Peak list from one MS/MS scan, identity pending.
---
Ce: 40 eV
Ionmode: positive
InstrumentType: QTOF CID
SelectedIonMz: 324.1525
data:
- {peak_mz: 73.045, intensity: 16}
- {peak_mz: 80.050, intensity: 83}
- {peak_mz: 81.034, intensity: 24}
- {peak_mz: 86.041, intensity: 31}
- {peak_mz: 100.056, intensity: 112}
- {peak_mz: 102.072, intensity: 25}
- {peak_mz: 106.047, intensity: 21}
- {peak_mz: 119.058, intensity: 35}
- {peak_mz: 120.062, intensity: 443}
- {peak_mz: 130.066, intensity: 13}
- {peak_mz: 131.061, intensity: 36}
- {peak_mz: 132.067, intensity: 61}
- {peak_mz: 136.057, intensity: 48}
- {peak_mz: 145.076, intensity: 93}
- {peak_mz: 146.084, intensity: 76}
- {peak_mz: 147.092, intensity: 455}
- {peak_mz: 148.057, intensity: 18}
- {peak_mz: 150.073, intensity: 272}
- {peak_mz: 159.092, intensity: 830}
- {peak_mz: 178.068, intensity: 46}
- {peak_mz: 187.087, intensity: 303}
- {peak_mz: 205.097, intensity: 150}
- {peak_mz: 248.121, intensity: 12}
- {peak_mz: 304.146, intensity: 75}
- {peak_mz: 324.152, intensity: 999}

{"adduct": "[M+H]+", "formula": "C16H19F2N3O2", "smiles": "CCc1nc2ccccc2n1CC(=O)N1CC(F)(F)CC1CO", "name": "1-[4,4-difluoro-2-(hydroxymethyl)pyrrolidin-1-yl]-2-(2-ethyl-1H-1,3-benzodiazol-1-yl)ethan-1-one"}
